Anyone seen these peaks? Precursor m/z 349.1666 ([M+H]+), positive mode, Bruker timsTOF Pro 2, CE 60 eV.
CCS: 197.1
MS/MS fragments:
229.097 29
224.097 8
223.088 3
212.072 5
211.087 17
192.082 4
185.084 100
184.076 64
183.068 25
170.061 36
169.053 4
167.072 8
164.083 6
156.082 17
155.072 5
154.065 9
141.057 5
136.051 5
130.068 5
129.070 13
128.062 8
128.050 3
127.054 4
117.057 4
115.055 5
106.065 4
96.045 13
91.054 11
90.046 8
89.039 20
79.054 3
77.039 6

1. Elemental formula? C20H20N4O2
2. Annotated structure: Cc1ccc(C(=O)Nc2[nH]nc(C3CC3)c2C)cc1Oc1ccncc1
